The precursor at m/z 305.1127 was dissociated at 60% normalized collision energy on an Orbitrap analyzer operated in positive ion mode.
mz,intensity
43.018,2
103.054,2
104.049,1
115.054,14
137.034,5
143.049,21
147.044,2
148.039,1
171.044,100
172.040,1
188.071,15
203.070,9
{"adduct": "[M+H]+", "formula": "C15H16N2O5", "smiles": "c12ccccc1OC1(C)NC(=O)N(C(C)=O)C2C1C(=O)OC", "name": "(Chimeric precursor selection)"}
